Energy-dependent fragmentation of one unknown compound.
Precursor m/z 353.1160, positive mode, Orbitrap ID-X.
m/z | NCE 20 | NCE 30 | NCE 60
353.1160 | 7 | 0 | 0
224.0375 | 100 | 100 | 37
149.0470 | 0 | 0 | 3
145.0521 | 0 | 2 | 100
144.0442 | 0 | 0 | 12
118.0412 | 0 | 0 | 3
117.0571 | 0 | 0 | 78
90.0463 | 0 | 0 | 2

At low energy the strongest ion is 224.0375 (C10H10NO3S+), but at high energy 145.0521 (C9H7NO+) outgrows it.
Note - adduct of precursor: [M+H]+. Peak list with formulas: 224.0375 C10H10NO3S+, 145.0521 C9H7NO+, 144.0442 C9H6NO+, 117.0571 C8H7N+. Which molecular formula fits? C16H20N2O5S. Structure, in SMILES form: CS(=O)(=O)N1CCc2cc(C(=O)N3CCCC(C(=O)O)C3)ccc21.
